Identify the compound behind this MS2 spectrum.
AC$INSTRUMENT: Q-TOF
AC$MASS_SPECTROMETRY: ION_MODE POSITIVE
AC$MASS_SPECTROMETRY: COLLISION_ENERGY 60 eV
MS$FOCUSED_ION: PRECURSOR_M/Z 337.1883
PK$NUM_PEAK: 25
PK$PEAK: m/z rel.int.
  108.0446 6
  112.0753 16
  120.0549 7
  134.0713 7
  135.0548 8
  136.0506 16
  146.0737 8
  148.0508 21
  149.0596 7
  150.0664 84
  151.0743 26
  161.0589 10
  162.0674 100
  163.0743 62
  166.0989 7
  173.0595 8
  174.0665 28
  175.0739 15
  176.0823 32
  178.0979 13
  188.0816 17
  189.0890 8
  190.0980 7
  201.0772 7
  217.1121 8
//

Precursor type [M+H]+; M(neutral) = 337.1883 - 1.0073 = 336.1810 Da.
Mass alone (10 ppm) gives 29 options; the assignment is C16H24N4O4, error +3.8 ppm, RDBE 7.
Annotated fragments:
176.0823 C9H10N3O+, loss of C7H15NO3
174.0665 C9H8N3O+, loss of C7H17NO3
162.0674 C8H8N3O+, loss of C8H17NO3
150.0664 C7H8N3O+, loss of C9H17NO3
148.0508 C7H6N3O+, loss of C9H19NO3
Taken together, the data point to CCOCC(=O)Nc1ccc(OC)nc1N1CCN(C(C)=O)CC1 (C16H24N4O4).
